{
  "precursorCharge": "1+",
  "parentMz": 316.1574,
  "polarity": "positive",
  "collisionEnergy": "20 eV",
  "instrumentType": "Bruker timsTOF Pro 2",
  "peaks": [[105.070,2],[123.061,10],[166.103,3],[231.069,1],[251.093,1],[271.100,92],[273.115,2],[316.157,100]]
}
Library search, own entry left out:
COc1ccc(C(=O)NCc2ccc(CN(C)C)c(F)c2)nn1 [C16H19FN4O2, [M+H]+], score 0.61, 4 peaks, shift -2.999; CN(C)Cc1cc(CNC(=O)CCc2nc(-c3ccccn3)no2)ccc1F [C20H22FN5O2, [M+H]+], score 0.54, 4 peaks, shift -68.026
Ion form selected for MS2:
[M+H]+
State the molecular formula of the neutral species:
C16H18FN5O
Precursor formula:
C16H19FN5O+
Major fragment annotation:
271.100 C14H12FN4O+, 123.061 C8H8F+
Neutral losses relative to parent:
C2H7N (dimethylamine or ethylamine) to 271.100
Translate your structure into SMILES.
Cc1noc2ncnc(NCc3ccc(F)c(CN(C)C)c3)c12
